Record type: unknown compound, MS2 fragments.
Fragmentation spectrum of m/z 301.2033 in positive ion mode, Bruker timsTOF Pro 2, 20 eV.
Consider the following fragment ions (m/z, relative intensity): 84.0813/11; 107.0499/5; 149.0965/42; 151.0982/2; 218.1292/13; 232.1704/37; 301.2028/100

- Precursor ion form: [M+H]+
- State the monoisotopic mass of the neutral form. 300.1950
- Identify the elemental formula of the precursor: C17H25N4O+
- Which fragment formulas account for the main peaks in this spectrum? 232.1704 C15H22NO+, 149.0965 C10H13O+, 107.0499 C7H7O+, 84.0813 C5H10N+
- Peak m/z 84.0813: C5H10N+
- Proposed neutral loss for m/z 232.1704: C2H3N3
- What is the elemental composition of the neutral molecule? C17H24N4O
- Note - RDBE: 8
- Groups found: tertiary amine, benzene ring, pyrrolidine
- Give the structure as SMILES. CC(C)Oc1cccc(CN2CCCC2Cn2cncn2)c1
